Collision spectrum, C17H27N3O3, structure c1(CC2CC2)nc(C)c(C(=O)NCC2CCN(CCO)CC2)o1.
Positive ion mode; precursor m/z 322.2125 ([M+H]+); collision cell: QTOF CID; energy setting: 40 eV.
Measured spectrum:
88.0762; 2 [C4H10NO+] / 98.0970; 7 [C6H12N+] / 108.0814; 6 [C7H10N+] / 124.1126; 3 [C8H14N+] / 136.0764; 39 [C8H10NO+] / 140.1079; 6 [C8H14NO+] / 142.1234; 100 [C8H16NO+] / 164.0714; 36 [C9H10NO2+] / 185.1293; 3 [C9H17N2O2+] / 261.1605; 4 [C15H21N2O2+] / 320.1989; 2 / 322.2135; 9 [C17H28N3O3+]
